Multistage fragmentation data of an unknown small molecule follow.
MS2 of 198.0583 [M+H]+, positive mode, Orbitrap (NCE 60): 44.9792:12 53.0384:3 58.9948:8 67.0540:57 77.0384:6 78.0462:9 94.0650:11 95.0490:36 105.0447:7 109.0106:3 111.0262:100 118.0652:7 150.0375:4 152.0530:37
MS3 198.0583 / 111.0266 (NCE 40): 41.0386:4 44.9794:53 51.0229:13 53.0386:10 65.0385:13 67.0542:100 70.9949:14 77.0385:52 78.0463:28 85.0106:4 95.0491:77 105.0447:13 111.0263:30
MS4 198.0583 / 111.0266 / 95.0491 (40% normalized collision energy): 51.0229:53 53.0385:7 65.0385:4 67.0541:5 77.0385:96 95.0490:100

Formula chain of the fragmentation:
C9H12NO2S+, minus C3H5NO2 gives C6H7S+
FORMULA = C9H11NO2S
SMILES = Cc1nc2c(s1)CCCC2C(=O)O
